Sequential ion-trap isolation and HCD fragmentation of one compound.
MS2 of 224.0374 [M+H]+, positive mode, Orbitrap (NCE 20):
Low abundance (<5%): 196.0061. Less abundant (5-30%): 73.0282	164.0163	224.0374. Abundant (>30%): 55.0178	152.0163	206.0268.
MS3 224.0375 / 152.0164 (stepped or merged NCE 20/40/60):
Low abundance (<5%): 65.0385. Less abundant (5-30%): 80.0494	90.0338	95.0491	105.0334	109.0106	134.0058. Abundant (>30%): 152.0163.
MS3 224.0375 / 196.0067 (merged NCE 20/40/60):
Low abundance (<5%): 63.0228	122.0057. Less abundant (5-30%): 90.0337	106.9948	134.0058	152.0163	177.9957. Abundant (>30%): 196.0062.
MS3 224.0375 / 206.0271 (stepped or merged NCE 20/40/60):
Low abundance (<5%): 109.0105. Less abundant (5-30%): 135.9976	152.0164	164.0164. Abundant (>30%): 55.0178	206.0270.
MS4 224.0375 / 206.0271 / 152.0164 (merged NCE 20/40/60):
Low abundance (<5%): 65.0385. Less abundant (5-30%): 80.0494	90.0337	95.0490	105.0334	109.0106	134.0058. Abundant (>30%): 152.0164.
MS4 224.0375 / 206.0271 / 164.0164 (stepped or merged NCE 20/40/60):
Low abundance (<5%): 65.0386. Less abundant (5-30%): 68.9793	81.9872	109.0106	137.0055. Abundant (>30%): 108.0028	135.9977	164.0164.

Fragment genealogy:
C10H10NO3S+, minus C3H4O2 gives C7H6NOS+
C10H10NO3S+, minus C2H4 gives C8H6NO3S+
C10H10NO3S+, minus H2O gives C10H8NO2S+, minus C3H2O gives C7H6NOS+
C10H10NO3S+, minus H2O gives C10H8NO2S+, minus C2H2O gives C8H6NOS+
Q: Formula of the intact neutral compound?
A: C10H9NO3S
Q: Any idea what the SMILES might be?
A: O=C(O)CCn1sc2ccccc2c1=O
